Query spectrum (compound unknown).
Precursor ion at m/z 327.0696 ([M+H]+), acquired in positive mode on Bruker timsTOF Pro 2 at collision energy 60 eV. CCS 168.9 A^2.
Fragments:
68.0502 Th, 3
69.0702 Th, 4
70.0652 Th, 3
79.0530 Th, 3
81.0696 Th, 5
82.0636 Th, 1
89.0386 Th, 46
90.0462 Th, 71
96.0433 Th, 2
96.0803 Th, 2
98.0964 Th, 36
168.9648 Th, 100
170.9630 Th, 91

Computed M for [M+H]+: 327.0696 - 1.0073 = 326.0623
Allowing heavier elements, C14H19BrN2O2 fits at -2.0 ppm (RDBE 6).
Product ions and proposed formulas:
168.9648 C7H6Br+, loss of C7H14N2O2
98.0964 C6H12N+, loss of C8H8BrNO2
90.0462 C7H6+, loss of C7H14BrN2O2
89.0386 C7H5+, loss of C7H15BrN2O2
81.0696 C6H9+, loss of C8H11BrN2O2
79.0530 C6H7+, loss of C8H13BrN2O2
69.0702 C5H9+, loss of C9H11BrN2O2
68.0502 C4H6N+, loss of C10H14BrNO2
These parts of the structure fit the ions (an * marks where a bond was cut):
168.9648 *Cc1ccc(Br)cc1
98.0964 *C1CN(*)CCC1C
90.0462 *Cc1ccc(*)cc1
89.0386 *Cc1ccc(*)cc1
The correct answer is N-[(4-bromophenyl)methyl]-3-hydroxy-4-methylpiperidine-1-carboxamide, C14H19BrN2O2, SMILES CC1CCN(C(=O)NCc2ccc(Br)cc2)CC1O.
